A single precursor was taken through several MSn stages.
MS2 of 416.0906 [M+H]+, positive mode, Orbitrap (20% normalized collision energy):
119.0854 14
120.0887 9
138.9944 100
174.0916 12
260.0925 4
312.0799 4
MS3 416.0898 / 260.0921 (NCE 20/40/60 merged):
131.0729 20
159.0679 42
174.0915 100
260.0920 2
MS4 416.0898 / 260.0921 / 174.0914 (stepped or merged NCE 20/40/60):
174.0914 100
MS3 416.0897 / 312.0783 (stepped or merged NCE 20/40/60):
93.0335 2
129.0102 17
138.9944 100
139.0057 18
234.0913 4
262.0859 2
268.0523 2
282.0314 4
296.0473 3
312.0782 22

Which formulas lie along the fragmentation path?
C21H19ClNO6+, minus C7H5ClO2 gives C14H14NO4+, minus C3H2O3 gives C11H12NO+
C21H19ClNO6+, minus C3H4O4 gives C18H15ClNO2+
{"formula": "C21H18ClNO6", "smiles": "COc1ccc2c(c1)c(CC(=O)OCC(=O)O)c(C)n2C(=O)c1ccc(Cl)cc1", "name": "acemetacin"}
